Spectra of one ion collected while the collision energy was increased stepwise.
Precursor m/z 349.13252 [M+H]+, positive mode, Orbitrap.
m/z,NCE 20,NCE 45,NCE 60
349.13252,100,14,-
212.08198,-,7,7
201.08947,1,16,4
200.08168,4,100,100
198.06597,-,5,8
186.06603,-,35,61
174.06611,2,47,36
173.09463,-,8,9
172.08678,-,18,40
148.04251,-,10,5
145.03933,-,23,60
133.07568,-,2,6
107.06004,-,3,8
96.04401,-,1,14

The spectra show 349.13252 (C16H21N4O3S+) as the strongest signal at low energy, with 200.08168 (C11H10N3O+) taking its place at high energy.
Q: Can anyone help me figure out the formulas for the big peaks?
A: 201.08947 C11H11N3O+, 200.08168 C11H10N3O+, 186.06603 C10H8N3O+, 174.06611 C9H8N3O+, 172.08678 C10H10N3+, 145.03933 C8H5N2O+
Q: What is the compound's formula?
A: C16H20N4O3S
Q: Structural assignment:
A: CN(CC1CN(c2cc(=O)n3ccccc3n2)C1)S(=O)(=O)C1CC1
